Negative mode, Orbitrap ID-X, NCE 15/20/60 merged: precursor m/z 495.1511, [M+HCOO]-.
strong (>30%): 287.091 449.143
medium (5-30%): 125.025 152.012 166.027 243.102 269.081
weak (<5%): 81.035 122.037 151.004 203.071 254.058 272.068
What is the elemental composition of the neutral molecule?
C22H26O10
Common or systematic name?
Asebotin
What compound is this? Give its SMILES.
COc1cc(O)c(C(=O)CCc2ccc(O)cc2)c(OC2OC(CO)C(O)C(O)C2O)c1
